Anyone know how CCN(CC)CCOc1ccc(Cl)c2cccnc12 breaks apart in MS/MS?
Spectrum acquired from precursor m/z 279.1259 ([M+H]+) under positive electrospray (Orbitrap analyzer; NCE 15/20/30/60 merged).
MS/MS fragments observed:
mz,intensity,formula
44.0494,23,C2H6N+
72.0805,35,C4H10N+
100.1120,100,C6H14N+
180.0214,2,C9H7ClNO+
206.0371,25,C11H9ClNO+
279.1264,44,C15H20ClN2O+
